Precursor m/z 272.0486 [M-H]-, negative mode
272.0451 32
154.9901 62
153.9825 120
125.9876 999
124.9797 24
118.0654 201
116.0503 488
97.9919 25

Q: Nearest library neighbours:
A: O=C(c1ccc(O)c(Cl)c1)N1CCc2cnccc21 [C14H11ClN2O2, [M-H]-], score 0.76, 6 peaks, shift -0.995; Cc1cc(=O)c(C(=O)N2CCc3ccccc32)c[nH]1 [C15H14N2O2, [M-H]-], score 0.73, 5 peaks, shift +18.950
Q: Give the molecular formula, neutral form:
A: C15H12ClNO2
Q: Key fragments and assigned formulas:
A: 125.9876 C6H3ClO-, 118.0654 C8H8N-, 116.0503 C8H6N-
Q: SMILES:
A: c1c(C(=O)N2CCc3ccccc32)ccc(O)c1Cl
Q: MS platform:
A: Bruker timsTOF Pro 2
Q: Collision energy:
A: 40 eV
Q: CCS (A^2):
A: 175.3
